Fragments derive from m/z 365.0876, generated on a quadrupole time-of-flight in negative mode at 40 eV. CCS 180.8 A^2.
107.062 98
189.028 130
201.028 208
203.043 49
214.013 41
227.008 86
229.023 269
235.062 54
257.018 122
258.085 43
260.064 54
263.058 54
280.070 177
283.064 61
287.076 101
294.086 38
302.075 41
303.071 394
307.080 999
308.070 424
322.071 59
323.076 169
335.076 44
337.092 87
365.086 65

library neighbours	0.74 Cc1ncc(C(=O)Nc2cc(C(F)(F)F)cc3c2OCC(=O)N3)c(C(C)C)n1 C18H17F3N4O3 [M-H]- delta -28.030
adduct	[M-H]-
candidate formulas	C11H19N4O8P (+2.3 ppm), C16H13F3N4O3 (+2.5 ppm), C13H17ClF6N2O (+4.1 ppm), C11H23ClO11 (+5.4 ppm); 141 CHNOPSFCl formulas within 10 ppm
formula	C16H13F3N4O3
smiles	Cc1ncc(C(=O)Nc2cc(C(F)(F)F)cc3c2OCC(=O)N3)c(C)n1
name	2,4-dimethyl-N-[3-oxo-6-(trifluoromethyl)-3,4-dihydro-2H-1,4-benzoxazin-8-yl]pyrimidine-5-carboxamide
